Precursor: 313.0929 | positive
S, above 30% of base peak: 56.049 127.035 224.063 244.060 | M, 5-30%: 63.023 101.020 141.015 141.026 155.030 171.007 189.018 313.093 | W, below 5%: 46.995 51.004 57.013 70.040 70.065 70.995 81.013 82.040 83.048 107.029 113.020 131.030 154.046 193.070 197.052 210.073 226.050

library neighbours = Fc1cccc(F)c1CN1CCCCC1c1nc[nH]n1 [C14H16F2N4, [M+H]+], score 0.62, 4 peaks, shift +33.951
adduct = [M+H]+
neutral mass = 312.0856
candidate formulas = C13H14F2N4OS (0.0 ppm), C15H18ClFN2S (-2.2 ppm), C17H19Cl2F (+2.7 ppm), C10H12F4N4O3 (+3.4 ppm); 29 CHNOPSFCl formulas within 5 ppm
formula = C13H14F2N4OS
fragments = 244.060 C11H12F2NOS+; 224.063 C10H8F2N3O+; 127.035 C7H5F2+
groups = alcohol; benzene ring; aryl fluoride
smiles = CC(C(N)=S)C(O)(Cn1cncn1)c1cc(F)ccc1F
instrument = Orbitrap ID-X, MSn scans merged into one pseudo-MS2
collision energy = merged NCE 15/20/40/60
